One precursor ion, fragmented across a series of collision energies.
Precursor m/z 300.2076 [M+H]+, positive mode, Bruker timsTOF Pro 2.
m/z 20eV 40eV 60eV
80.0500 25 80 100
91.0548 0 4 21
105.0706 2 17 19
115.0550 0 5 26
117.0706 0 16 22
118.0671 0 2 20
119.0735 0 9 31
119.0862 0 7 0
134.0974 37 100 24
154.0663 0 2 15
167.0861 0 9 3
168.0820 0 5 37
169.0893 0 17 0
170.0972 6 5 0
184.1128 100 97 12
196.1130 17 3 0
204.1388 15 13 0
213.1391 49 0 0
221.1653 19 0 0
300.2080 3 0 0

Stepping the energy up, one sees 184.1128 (C13H14N+) lose its lead to 80.0500 (C5H6N+).
Q: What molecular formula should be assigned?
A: C18H25N3O
Q: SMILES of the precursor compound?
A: Cc1ccc(C(CNCc2cc[nH]c2)N2CCOCC2)cc1
